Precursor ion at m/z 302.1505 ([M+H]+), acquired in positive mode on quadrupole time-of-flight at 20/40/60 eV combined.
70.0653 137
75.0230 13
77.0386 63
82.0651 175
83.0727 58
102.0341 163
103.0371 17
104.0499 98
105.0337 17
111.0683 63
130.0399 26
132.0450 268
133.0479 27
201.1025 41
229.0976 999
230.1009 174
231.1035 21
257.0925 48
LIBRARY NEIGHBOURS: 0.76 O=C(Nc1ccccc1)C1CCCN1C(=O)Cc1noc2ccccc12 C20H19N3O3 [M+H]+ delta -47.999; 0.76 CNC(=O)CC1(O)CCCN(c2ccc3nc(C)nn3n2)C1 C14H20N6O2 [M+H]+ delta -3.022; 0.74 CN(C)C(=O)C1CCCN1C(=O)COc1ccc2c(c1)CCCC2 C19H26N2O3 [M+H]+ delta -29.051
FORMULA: C16H19N3O3
FRAGMENTS: 229.0976 C13H13N2O2+; 132.0450 C8H6NO+; 82.0651 C5H8N+
SMILES: c1(C#N)ccccc1OCC(=O)N1CCCC1C(=O)N(C)C
